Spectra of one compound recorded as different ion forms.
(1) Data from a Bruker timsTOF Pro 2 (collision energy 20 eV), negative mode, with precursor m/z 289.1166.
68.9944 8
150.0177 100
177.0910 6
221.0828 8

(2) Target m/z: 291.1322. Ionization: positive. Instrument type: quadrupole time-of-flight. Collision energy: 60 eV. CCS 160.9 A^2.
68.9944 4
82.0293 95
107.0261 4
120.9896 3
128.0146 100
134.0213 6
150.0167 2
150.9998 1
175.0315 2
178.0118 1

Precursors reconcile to 290.1239 from 289.1166 as [M-H]-, 290.1249 from 291.1322 as [M+H]+.
{"formula": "C13H17F3N2O2", "fragments": "from the [M-H]- precursor, 150.0177 C5H3F3NO-, 68.9944 CF3-", "smiles": "Cc1noc(C(F)(F)F)c1C(=O)NC1CCC(C)CC1"}
